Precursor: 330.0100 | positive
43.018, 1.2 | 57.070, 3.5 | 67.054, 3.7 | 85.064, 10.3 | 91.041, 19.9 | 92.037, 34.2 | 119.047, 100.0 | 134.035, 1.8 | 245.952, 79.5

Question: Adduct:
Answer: [M+H]+
Question: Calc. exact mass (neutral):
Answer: 329.0025
Question: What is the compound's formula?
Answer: C11H12IN3O
Question: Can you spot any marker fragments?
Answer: 57.070 = butyl cation
Question: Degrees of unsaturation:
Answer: 7
Question: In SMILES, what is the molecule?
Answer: Ic1nn(C2CCCCO2)c2cccnc12
Question: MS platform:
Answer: Orbitrap ID-X
Question: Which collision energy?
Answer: NCE 60%
